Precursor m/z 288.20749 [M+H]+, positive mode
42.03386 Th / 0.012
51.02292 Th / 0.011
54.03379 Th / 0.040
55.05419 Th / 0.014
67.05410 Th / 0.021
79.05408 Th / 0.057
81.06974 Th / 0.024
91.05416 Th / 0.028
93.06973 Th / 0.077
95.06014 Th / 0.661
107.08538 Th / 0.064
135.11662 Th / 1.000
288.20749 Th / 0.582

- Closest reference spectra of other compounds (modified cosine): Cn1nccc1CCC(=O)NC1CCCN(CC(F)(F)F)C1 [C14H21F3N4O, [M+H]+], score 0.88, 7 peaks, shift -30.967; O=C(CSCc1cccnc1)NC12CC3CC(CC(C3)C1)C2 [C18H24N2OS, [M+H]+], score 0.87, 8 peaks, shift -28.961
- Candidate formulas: C17H25N3O (+1.6 ppm), C14H26FN3O2 (-2.4 ppm), C7H23F2N9O (+3.0 ppm), C15H30NO2P (-4.2 ppm), C16H30ClNO (-4.8 ppm)
- Formula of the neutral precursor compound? C17H25N3O
- Elemental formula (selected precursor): C17H26N3O+
- Formula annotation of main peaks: 135.11662 C10H15+, 107.08538 C8H11+, 95.06014 C5H7N2+, 93.06973 C7H9+, 79.05408 C6H7+
- Putative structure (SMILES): CN(Cc1nccn1C)C(=O)C12CC3CC(CC(C3)C1)C2
- Instrument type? Orbitrap ID-X, MSn scans merged into one pseudo-MS2
- Which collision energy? NCE 20/30/40/45/60 merged
